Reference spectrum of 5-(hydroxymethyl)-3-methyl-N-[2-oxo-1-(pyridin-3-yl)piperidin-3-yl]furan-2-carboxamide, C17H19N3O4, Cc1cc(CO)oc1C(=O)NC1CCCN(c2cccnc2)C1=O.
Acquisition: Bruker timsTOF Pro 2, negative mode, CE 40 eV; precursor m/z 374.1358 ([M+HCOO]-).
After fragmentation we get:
moz = [80.0496, 93.0465, 108.0447, 111.0449, 119.0618, 122.0363, 136.0431, 137.0466, 145.0543, 148.0758, 160.0890, 188.0461, 216.0738, 216.0788, 298.1194, 328.1281]
relInt = [428, 853, 207, 404, 211, 191, 148, 147, 147, 377, 249, 999, 153, 254, 856, 534]
annotation = ["C5H6N-", "C5H5N2-", "C6H6NO-", "C6H7O2-", "C7H7N2-", "", "C7H6NO2-", "", "C9H7NO-", "C9H10NO-", "C9H10N3-", "C9H6N3O2-", "", "C11H10N3O2-", "C16H16N3O3-", ""]
